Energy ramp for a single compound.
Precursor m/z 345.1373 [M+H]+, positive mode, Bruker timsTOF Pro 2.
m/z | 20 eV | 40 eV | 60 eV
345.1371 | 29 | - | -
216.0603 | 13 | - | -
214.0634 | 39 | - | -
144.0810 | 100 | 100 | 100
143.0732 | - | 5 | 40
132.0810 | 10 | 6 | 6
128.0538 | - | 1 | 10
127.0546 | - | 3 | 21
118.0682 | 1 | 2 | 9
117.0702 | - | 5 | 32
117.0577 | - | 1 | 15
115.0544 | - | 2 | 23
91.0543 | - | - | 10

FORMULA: C19H21ClN2O2
SMILES: OC(CNCCc1c[nH]c2ccccc12)COc1ccc(Cl)cc1
NAME: 1-(4-chlorophenoxy)-3-{[2-(1H-indol-3-yl)ethyl]amino}propan-2-ol
